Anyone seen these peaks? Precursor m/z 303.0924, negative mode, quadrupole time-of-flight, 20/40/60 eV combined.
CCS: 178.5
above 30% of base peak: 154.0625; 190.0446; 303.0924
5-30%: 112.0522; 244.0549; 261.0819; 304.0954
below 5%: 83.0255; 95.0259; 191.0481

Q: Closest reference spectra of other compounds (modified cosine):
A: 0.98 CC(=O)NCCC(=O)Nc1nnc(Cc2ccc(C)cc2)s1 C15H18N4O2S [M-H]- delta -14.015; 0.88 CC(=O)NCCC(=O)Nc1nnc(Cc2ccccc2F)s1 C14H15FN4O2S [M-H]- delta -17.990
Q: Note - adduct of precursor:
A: [M-H]-
Q: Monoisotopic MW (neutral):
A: 304.0994
Q: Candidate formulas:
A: C14H16N4O2S (+0.9 ppm), C11H14F6N2O (-4.5 ppm), C9H16F4N4OS (+5.2 ppm), C14H21FO2S2 (+9.8 ppm); 51 CHNOPSFCl formulas within 10 ppm
Q: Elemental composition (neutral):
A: C14H16N4O2S
Q: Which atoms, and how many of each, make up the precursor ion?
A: C14H15N4O2S-
Q: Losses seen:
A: C2H2O (ketene) to 261.0819
Q: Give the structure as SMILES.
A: CC(=O)NCCC(=O)Nc1nnc(Cc2ccccc2)s1
